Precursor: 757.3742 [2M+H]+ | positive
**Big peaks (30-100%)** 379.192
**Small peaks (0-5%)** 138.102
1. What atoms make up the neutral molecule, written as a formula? C17H26N6O2S
2. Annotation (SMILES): CC(C)c1nnc(CNc2ccc(S(=O)(=O)N3CCCCC3)cn2)n1C
3. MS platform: Bruker timsTOF Pro 2
4. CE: 40 eV
5. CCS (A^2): 265.1
